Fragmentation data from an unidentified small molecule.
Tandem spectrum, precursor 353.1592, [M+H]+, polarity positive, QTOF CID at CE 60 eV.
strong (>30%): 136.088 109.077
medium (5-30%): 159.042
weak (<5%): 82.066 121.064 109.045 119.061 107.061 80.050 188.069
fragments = 159.042 C8H6F3+
formula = C17H19F3N4O
groups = amide, secondary amine, benzene ring, pyrazole, trifluoromethyl
smiles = CN(Cc1cccc(C(F)(F)F)c1)C(=O)C1NCCc2c1cnn2C
